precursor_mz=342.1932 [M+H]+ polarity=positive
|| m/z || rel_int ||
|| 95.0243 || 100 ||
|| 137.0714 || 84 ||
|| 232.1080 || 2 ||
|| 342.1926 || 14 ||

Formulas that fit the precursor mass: C18H23N5O2 (+2.2 ppm), C13H24ClN9 (+4.7 ppm), C15H33ClNO3P (-8.0 ppm), C16H33Cl2NO2 (-8.5 ppm); 32 CHNOPSFCl formulas within 10 ppm
Predicted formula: C18H23N5O2
Rings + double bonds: 10
Structure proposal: CC(C)n1cc(C(=O)N2CCC(NC(=O)c3cccnc3)CC2)cn1
Instrument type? Bruker timsTOF Pro 2
Energy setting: stepped 20/40/60 eV
CCS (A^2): 189.0
